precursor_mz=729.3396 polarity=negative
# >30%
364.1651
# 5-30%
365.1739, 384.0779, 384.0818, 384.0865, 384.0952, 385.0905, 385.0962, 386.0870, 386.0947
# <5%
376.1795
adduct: [2M-H]-
neutral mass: 365.1739
formula: C21H23N3O3
instrument: Bruker timsTOF Pro 2
collision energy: 20 eV
ccs: 271.7
